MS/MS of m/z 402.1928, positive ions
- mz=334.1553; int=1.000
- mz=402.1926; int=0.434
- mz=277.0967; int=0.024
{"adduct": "[M+H]+", "neutral_mass": "401.1852", "formula": "C23H23N5O2", "fragments": "334.1553 C20H20N3O2+", "smiles": "COc1ccc(-c2nn(-c3ccccc3)cc2C(=O)NCCCn2ccnc2)cc1", "name": "N-[3-(1H-imidazol-1-yl)propyl]-3-(4-methoxyphenyl)-1-phenyl-1H-pyrazole-4-carboxamide", "instrument": "Bruker timsTOF Pro 2", "collision_energy": "20 eV", "ccs": "204.8"}
